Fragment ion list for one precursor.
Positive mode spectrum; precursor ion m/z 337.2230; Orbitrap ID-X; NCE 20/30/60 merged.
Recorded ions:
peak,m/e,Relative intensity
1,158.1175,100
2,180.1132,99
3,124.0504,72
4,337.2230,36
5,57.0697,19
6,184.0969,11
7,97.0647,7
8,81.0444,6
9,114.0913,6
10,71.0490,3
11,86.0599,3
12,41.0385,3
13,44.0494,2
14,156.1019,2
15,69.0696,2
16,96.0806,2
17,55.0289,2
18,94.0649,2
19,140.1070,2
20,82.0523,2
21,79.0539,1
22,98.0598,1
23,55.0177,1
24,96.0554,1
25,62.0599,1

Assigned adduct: [M+H]+. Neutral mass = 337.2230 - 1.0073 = 336.2157 Da.
5 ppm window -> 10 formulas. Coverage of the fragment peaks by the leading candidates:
C17H28N4O3 -1.2 ppm, 100%
C11H29N8O2P +1.8 ppm, 48%
C10H25FN10O2 +3.3 ppm, 48%
Fragment-based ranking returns C17H28N4O3; error = -1.2 ppm, RDBE = 6.
Going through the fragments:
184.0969 C9H14NO3+, loss of C8H15N3
180.1132 C9H14N3O+, loss of C8H15NO2
158.1175 C8H16NO2+, loss of C9H13N3O
124.0504 C5H6N3O+, loss of C12H23NO2
97.0647 C6H9O+, loss of C11H20N4O2
81.0444 C4H5N2+, loss of C13H24N2O3
57.0697 C4H9+, loss of C13H20N4O3; butyl cation
We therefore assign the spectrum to CCCCn1ncc(NC(=O)N2CCOCC2C2CCCO2)c1C, a compound of formula C17H28N4O3.
